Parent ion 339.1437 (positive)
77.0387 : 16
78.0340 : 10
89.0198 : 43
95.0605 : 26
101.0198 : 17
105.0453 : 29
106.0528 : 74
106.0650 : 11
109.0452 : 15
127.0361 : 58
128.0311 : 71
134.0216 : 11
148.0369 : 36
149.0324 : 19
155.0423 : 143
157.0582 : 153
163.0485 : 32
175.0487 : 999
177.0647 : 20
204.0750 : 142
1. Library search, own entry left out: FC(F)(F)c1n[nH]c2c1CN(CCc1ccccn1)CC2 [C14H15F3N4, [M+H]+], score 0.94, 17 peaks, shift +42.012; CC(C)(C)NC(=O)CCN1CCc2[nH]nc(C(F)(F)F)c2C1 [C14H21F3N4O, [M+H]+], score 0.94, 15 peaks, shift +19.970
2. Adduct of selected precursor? [M+H]+
3. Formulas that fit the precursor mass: C13H18F4N4O2 (-0.5 ppm), C16H17F3N4O (+2.9 ppm), C13H26N2O4S2 (+8.9 ppm), C16H23N2O4P (-9.2 ppm); 56 CHNOPSFCl formulas within 10 ppm
4. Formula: C16H17F3N4O
5. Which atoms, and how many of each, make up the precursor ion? C16H18F3N4O+
6. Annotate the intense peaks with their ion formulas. 204.0750 C8H9F3N3+; 175.0487 C7H6F3N2+; 106.0528 C6H6N2+
7. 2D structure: O=C(CCN1CCc2[nH]nc(C(F)(F)F)c2C1)Nc1ccccc1
8. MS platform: Bruker timsTOF Pro 2
9. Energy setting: 60 eV
10. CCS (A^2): 180.1
